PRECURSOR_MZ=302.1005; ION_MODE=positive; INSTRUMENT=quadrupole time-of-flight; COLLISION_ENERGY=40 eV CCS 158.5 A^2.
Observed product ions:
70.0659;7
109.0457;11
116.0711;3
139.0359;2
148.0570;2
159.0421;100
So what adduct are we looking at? [M+H]+
What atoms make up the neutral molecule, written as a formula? C14H14F3NO3
Common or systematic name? 2-{N-cyclopropyl-2-[2-(trifluoromethyl)phenyl]acetamido}acetic acid
Predicted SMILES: O=C(O)CN(C(=O)Cc1ccccc1C(F)(F)F)C1CC1
